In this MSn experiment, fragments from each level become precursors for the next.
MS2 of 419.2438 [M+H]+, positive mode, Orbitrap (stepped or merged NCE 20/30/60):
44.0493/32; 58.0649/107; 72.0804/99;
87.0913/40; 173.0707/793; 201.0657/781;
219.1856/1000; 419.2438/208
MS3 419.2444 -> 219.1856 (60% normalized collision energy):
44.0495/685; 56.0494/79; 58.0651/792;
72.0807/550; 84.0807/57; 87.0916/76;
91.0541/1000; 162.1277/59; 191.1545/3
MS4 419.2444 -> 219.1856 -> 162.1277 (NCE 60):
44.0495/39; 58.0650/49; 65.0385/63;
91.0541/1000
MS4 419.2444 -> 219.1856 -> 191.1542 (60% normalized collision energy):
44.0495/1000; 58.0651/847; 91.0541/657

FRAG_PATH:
C25H31N4O2+ -(C11H8N2O2)-> C14H23N2+ -(C3H7N)-> C11H16N+
C25H31N4O2+ -(C11H8N2O2)-> C14H23N2+ -(C2H4)-> C12H19N2+
Formula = C25H30N4O2
Smiles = O=C(CCc1nc2ccccc2c(=O)[nH]1)N1CCCN(CCCc2ccccc2)CC1
